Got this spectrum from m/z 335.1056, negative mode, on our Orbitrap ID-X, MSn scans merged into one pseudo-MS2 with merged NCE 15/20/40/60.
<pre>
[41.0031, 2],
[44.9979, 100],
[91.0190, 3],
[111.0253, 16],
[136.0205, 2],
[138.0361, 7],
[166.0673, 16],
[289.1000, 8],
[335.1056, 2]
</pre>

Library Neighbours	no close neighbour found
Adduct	[M+HCOO]-
Candidate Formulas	C10H18F4N2OS (-0.7 ppm), C9H21Cl2FN4O (-0.9 ppm), C15H15FN2O3 (+2.5 ppm), C12H19ClF4O (+4.6 ppm); 18 CHNOPSFCl formulas within 5 ppm
Formula	C15H15FN2O3
Rdbe	9
Smiles	O=C(NCc1ccoc1)NC1CCOc2ccc(F)cc21
